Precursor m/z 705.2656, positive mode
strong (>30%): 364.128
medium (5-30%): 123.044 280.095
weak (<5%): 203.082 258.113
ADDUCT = [2M+Na]+
FORMULA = C18H19N3O4
FRAGMENTS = 364.128 C18H19N3NaO4+; 280.095 C15H15NNaO3+; 258.113 C15H16NO3+; 123.044 C7H7O2+
SMILES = COc1ccccc1C(NC(=O)c1cc(C)oc1C)c1noc(C)n1
INSTRUMENT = Bruker timsTOF Pro 2
COLLISION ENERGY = 40 eV
CCS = 271.3
